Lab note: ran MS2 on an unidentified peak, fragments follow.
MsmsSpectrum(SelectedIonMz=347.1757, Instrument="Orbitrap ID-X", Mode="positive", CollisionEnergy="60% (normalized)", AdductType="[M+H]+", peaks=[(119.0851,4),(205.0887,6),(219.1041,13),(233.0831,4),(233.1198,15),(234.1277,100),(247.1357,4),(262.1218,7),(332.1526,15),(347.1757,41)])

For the [M+H]+ case the neutral comes to 347.1757 - 1.0073 = 346.1684 Da.
27 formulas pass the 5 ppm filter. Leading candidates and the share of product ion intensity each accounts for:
C22H22N2O2 +0.9 ppm, 100%
C14H23F5N2O2 +1.3 ppm, 94%
C14H26N4O4S +2.7 ppm, 100%
C10H25F2N6O3P -2.8 ppm, 88%
Equal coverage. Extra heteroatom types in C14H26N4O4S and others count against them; C22H22N2O2 stands (+0.9 ppm, RDBE 13).
Can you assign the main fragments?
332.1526 C21H20N2O2+, loss of a methyl radical (CH3)
262.1218 C18H16NO+, loss of C4H7NO
234.1277 C17H16N+, loss of C5H7NO2
233.1198 C17H15N+, loss of C5H8NO2
233.0831 C16H11NO+, loss of C6H12NO
219.1041 C16H13N+, loss of C6H10NO2
205.0887 C15H11N+, loss of C7H12NO2
The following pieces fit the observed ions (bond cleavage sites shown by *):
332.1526 *Cc1ccc(-c2cc(C(=O)N3CCOCC3)c3ccccc3n2)cc1
262.1218 *C(=O)c1cc(-c2ccc(CC)cc2)nc2ccccc12
234.1277 *c1cc(-c2ccc(CC)cc2)nc2ccccc12
233.1198 *c1cc(-c2ccc(CC)cc2)nc2ccccc12
Pretty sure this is 2-(4-ethylphenyl)-4-(4-morpholinylcarbonyl)quinoline, C22H22N2O2, SMILES CCc1ccc(-c2cc(C(=O)N3CCOCC3)c3ccccc3n2)cc1.
